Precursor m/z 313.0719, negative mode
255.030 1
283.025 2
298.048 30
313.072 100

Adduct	[M-H]-
Neutral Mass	314.0790
Candidate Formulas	C17H14O6 (+0.4 ppm), C10H17ClF2N4OS (+3.9 ppm), C9H17F2N4O2PS (+4.4 ppm); 35 CHNOPSFCl formulas within 5 ppm
Formula	C17H14O6
Fragments	298.048 C16H10O6-
Class	Phenylpropanoids and polyketides / Flavonoids
Np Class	Shikimates and Phenylpropanoids / Flavonoids
Smiles	Oc1cc(O)cc2oc(-c3ccc(OC)cc3)c(OC)c(=O)c12
Name	Ermanin
Reported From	Tanacetum microphyllum, Agnorhiza bolanderi, Zingiber zerumbet and others
Instrument	Orbitrap ID-X
Collision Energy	20% (normalized)
